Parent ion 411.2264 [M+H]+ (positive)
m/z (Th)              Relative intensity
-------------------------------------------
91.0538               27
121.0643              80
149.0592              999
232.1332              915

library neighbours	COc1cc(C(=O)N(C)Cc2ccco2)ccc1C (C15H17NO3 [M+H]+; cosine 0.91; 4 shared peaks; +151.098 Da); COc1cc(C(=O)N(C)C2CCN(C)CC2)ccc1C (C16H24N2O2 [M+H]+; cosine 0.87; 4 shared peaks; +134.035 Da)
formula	C24H30N2O4
smiles	COc1ccc(C(=O)N2CCCC2COc2ccc(C(=O)NC(C)C)cc2)c(C)c1
name	4-{[1-(4-METHOXY-2-METHYLBENZOYL)PYRROLIDIN-2-YL]METHOXY}-N-(PROPAN-2-YL)BENZAMIDE
instrument	Orbitrap ID-X
collision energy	NCE 60
